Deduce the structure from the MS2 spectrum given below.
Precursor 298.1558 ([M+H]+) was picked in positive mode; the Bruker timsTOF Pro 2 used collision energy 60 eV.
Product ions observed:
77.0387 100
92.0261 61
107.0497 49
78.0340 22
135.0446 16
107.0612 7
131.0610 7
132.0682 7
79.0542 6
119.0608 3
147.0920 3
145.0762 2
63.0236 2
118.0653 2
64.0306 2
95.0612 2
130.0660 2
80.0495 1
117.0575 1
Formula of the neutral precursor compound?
C17H19N3O2
Structure, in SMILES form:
COc1cccc(C(=O)NC2CCN(c3ccccn3)C2)c1
